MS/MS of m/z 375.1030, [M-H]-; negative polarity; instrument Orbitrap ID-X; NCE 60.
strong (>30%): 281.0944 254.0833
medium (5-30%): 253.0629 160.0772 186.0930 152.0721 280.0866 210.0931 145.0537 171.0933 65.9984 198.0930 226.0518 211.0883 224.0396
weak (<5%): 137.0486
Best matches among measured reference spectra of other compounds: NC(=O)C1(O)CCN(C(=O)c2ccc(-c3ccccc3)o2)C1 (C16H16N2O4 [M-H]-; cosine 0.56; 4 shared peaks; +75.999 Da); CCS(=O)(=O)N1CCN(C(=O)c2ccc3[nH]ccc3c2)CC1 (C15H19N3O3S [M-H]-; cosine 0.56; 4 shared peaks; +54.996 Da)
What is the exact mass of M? 376.1093
Molecular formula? C18H20N2O5S
Peak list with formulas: 160.0772 C10H10NO-, 152.0721 C8H10NO2-, 145.0537 C9H7NO-
Which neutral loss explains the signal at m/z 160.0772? C8H9NO4S
Q: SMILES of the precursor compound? COc1cc(NS(=O)(=O)c2ccc3c(c2)CCCC(=O)N3)cc(OC)c1
